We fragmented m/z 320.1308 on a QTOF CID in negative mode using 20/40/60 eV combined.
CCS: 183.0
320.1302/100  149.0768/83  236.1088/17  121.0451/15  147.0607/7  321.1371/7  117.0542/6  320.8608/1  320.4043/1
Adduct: [M-H]-
Formula: C17H20FNO4
Groups: carboxylic acid, amide, benzene ring, morpholine, aryl fluoride
Smiles: O=C(O)CC1CN(C(=O)C2(c3cccc(F)c3)CCC2)CCO1
